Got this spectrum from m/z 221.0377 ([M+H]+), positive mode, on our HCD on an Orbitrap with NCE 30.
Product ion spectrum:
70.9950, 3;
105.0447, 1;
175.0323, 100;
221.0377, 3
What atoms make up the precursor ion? C10H9N2O2S+
What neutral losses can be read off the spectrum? CH2O2 (formic acid (or H2O + CO)) to 175.0323
Anyone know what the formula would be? C10H8N2O2S
Please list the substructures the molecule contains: carboxylic acid; pyridine; thiazole
Any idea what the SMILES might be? O=C(O)Cc1csc(-c2ccccn2)n1
